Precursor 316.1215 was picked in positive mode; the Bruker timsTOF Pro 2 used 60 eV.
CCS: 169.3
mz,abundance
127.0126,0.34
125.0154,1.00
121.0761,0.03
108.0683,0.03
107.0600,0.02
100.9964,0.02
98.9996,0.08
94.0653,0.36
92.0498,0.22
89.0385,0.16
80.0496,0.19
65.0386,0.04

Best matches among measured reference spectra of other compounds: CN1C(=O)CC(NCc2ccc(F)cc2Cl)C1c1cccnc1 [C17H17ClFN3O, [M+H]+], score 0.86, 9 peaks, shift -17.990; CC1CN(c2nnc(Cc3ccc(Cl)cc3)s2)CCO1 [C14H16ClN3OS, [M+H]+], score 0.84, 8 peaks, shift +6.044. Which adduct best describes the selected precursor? [M+H]+. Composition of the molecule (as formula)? C17H18ClN3O. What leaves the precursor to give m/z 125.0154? C10H13N3O. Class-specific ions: 125.0154 = chlorobenzyl. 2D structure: CN1C(=O)CC(NCc2cccc(Cl)c2)C1c1cccnc1.
